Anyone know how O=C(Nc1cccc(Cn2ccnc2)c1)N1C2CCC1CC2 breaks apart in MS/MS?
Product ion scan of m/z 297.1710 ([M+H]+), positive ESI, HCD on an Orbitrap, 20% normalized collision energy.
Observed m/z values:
# peak_mz;rel. int.;annotation
98.0964;5;C6H12N+
132.0449;3;C8H6NO+
200.0820;69;C11H10N3O+
229.1339;52;C14H17N2O+
297.1714;100;C17H21N4O+
